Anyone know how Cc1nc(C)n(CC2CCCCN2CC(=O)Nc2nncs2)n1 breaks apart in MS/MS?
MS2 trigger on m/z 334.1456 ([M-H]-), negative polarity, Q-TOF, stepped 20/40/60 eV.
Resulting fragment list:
(96.057 31) C4H6N3-
(164.083 11) C8H10N3O-
(178.099 5) C9H12N3O-
(275.163 71)
(334.146 100) C14H20N7OS-
CCS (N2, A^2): 179.1
